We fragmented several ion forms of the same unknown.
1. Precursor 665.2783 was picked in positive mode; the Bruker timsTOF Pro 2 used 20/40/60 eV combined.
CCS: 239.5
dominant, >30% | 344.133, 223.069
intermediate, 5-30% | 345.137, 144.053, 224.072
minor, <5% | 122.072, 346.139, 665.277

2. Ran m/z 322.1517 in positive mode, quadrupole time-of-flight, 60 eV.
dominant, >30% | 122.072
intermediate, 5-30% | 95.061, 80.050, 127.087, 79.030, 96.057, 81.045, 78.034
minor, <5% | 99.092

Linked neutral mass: 321.1445 from 665.2783 as [2M+Na]+; 321.1444 from 322.1517 as [M+H]+
Formula:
C14H19N5O4
For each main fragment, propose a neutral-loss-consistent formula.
from the [M+H]+ precursor, 127.087 C6H11N2O+, 122.072 C6H8N3+, 95.061 C5H7N2+, 80.050 C5H6N+, 79.030 C4H3N2+
Compound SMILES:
CCN1CCN(CC(=O)OCCNc2ncccn2)C(=O)C1=O
